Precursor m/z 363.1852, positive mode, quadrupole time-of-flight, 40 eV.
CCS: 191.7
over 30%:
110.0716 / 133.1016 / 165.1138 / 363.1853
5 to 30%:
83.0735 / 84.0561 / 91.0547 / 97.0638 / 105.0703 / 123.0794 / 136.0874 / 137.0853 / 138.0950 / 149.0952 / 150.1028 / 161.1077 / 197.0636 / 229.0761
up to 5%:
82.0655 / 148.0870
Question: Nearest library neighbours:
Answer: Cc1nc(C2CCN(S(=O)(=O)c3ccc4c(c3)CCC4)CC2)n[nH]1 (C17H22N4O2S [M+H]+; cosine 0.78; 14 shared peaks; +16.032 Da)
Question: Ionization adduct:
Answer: [M+H]+
Question: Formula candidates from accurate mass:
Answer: C18H26N4O2S (+0.8 ppm), C17H31ClN2O2S (-4.3 ppm), C14H26N4O7 (-6.1 ppm), C14H27F4N2O2P (+9.1 ppm); 61 CHNOPSFCl formulas within 10 ppm
Question: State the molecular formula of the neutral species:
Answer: C18H26N4O2S
Question: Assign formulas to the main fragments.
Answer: 165.1138 C8H13N4+; 133.1016 C10H13+; 110.0716 C5H8N3+
Question: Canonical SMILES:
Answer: [nH]1nc(C2CCCN(S(=O)(=O)c3ccc(C(C)CC)cc3)C2)nc1C
